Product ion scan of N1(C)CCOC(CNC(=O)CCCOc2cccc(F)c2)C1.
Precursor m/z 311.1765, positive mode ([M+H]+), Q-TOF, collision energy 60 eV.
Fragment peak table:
69.0340	47	C4H5O+
70.0657	60	C4H8N+
72.0810	58	C4H10N+
88.0762	76	C4H10NO+
95.0294	64	C6H4F+
97.0450	23	C6H6F+
114.0918	100	C6H12NO+
125.0402	61	C7H6FO+
